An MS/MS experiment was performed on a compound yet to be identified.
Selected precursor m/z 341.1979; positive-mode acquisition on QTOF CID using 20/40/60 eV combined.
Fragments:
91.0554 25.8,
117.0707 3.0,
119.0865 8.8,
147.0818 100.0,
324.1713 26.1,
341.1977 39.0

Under [M+H]+, neutral M equals 341.1979 - 1.0073 = 340.1906 Da.
A 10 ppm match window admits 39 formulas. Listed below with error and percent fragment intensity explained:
C12H24N10S 0.0 ppm, 100%
C19H24N4O2 +2.1 ppm, 100%
C14H25ClN8 +4.6 ppm, 100%
C17H23F3N4 +9.2 ppm, 100%
C15H20N10 +9.9 ppm, 100%
Fragment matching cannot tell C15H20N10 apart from C19H24N4O2; the correct formula is C19H24N4O2 (+2.1 ppm, RDBE 10).
How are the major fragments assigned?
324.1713 C19H22N3O2+, loss of ammonia (H3N)
147.0818 C10H11O+, loss of C9H14N4O
119.0865 C9H11+, loss of C10H14N4O2
117.0707 C9H9+, loss of C10H16N4O2
91.0554 C7H7+, loss of C12H18N4O2; benzyl/tropylium
Best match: 3-[1-(4-propylbenzoyl)piperidin-3-yl]-1H-pyrazole-5-carboxamide (C19H24N4O2), SMILES CCCc1ccc(C(=O)N2CCCC(c3cc(C(N)=O)[nH]n3)C2)cc1
